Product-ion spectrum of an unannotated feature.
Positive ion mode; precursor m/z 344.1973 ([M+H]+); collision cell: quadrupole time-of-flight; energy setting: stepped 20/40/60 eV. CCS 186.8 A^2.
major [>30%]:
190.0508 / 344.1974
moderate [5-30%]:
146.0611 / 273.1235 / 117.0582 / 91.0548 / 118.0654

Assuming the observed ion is [M+H]+, M is 344.1973 - 1.0073 = 343.1900 Da.
At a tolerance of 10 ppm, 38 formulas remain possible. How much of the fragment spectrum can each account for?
C12H25N9OS -0.7 ppm, 90%
C19H25N3O3 +1.3 ppm, 100%
C13H26N7O2P +4.3 ppm, 100%
C12H22FN9O2 +5.8 ppm, 100%
C17H24F3N3O +8.4 ppm, 100%
Fragment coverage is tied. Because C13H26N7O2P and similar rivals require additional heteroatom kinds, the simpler C19H25N3O3 is chosen (+1.3 ppm; RDBE 9).
The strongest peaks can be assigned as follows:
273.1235 C15H17N2O3+, loss of pyrrolidine (C4H9N)
190.0508 C10H8NO3+, loss of C9H18N2
146.0611 C9H8NO+, loss of C10H18N2O2
118.0654 C8H8N+, loss of C11H18N2O3
117.0582 C8H7N+, loss of C11H19N2O3
91.0548 C7H7+, loss of C12H19N3O3
Cleavage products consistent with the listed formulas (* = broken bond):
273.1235 *C1CCCN(C(=O)c2ccc(N3CCOC3=O)cc2)C1
190.0508 *C(=O)c1ccc(N2CCOC2=O)cc1
Structure: O=C(c1ccc(N2CCOC2=O)cc1)N1CCCC(N2CCCC2)C1 (C19H25N3O3).
